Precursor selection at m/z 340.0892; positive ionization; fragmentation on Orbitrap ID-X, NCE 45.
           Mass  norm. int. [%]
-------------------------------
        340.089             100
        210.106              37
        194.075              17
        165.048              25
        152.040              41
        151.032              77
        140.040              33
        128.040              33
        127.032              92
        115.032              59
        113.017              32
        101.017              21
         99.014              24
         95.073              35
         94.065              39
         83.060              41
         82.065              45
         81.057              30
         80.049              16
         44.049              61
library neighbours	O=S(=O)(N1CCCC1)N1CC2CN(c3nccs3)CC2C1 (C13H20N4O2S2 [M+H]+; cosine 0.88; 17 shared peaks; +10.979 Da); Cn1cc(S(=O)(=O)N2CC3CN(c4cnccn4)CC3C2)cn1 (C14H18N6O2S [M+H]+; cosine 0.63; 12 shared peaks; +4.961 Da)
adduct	[M+H]+
formula	C13H17N5O2S2
rdbe	8
groups	sulfonamide; pyrrolidine; imidazole; thiazole
smiles	Cn1ccnc1S(=O)(=O)N1CC2CN(c3nccs3)CC2C1
